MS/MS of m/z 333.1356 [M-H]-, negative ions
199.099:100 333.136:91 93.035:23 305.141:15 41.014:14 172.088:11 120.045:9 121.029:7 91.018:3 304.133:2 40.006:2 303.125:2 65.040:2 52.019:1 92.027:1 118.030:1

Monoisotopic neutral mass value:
334.1430
Which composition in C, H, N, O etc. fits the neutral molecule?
C19H18N4O2
Can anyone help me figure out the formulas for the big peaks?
305.141 C18H17N4O-, 199.099 C11H11N4-, 172.088 C10H10N3-, 120.045 C7H6NO-, 93.035 C6H5O-
Functional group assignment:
benzene ring
Proposed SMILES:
Cc1ccc(-c2nnc(C)c(NCc3ccc4c(c3)OCO4)n2)cc1
Name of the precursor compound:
N-[(2H-1,3-BENZODIOXOL-5-YL)METHYL]-6-METHYL-3-(4-METHYLPHENYL)-1,2,4-TRIAZIN-5-AMINE
MS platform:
Orbitrap ID-X, MSn scans merged into one pseudo-MS2
Collision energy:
NCE 20/40/45/60 merged
